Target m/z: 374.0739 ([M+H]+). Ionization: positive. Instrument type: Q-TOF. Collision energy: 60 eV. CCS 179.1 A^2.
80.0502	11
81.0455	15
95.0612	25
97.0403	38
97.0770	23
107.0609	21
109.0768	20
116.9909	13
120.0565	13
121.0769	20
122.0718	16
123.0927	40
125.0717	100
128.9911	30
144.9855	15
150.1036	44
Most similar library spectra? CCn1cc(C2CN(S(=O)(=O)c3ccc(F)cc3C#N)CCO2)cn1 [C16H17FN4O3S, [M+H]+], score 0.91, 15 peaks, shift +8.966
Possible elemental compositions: C15H17ClFN3O3S (+0.8 ppm), C11H13ClFN9OS (+8.0 ppm), C11H13FN7O5P (-9.0 ppm); 153 CHNOPSFCl formulas within 10 ppm
Elemental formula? C15H17ClFN3O3S
Anyone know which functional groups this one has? sulfonamide; benzene ring; morpholine; pyrazole; aryl fluoride; aryl chloride
Give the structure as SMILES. c1(F)cccc(Cl)c1S(=O)(=O)N1CCOC(c2cnn(CC)c2)C1
